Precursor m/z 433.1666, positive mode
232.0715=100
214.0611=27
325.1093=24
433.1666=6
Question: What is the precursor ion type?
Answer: [M+H]+
Question: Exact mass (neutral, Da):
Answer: 432.1598
Question: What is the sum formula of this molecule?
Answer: C24H21FN4O3
Question: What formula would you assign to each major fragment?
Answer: 325.1093 C17H14FN4O2+; 214.0611 C11H8N3O2+
Question: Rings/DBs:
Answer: 16
Question: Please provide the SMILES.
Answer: c1cc(C2C3=C(CCCC3=O)Nc3c(C(=O)Nc4ccc(F)cc4)cnn32)ccc1OC
Question: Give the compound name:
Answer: N-(4-FLUOROPHENYL)-9-(4-METHOXYPHENYL)-8-OXO-4H,5H,6H,7H,8H,9H-PYRAZOLO[3,2-B]QUINAZOLINE-3-CARBOXAMIDE
Question: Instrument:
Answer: Orbitrap ID-X
Question: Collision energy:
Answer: NCE 20%
